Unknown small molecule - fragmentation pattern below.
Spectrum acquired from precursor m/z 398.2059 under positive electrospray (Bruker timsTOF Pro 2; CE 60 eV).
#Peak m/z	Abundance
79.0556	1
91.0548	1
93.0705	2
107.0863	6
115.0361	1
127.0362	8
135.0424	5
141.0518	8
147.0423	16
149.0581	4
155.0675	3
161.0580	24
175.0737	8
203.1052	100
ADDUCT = [M+H]+
FORMULA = C20H26F3N3O2
SMILES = Cc1noc(C2CCCCN2C(=O)C23CC4CC(C2)CC(C(F)(F)F)(C4)C3)n1
